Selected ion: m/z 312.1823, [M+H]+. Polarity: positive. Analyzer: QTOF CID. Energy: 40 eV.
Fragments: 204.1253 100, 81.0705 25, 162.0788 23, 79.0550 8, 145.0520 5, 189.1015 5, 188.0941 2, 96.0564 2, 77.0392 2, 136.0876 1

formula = C17H21N5O
smiles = CC(C)c1cc(NC(=O)C2CC=CCC2)n(-c2ncccn2)n1
name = N-[3-(propan-2-yl)-1-(pyrimidin-2-yl)-1H-pyrazol-5-yl]cyclohex-3-ene-1-carboxamide
